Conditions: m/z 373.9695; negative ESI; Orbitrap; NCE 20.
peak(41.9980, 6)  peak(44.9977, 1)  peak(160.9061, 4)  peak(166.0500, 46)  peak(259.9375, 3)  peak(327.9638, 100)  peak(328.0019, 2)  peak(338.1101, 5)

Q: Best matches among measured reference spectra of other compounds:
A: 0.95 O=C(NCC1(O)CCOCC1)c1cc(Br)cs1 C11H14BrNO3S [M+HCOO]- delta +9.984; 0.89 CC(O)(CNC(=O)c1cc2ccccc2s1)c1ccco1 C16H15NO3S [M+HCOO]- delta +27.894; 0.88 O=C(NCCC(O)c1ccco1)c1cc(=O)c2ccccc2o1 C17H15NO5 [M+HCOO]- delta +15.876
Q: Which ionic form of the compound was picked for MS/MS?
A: [M+HCOO]-
Q: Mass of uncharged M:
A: 328.9721
Q: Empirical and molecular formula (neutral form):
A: C12H12BrNO3S
Q: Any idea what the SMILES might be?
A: CC(O)(CNC(=O)c1cc(Br)cs1)c1ccco1
